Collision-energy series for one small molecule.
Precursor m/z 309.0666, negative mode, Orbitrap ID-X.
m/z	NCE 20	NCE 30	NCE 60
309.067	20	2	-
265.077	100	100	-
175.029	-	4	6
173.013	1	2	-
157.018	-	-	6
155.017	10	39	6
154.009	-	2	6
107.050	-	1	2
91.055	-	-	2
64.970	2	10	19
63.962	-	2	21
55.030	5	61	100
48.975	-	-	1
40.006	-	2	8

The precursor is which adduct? [M-H]-. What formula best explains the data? C12H14N4O4S. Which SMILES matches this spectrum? Cc1cc(S(=O)(=O)NCc2nncn2C)ccc1C(=O)O.
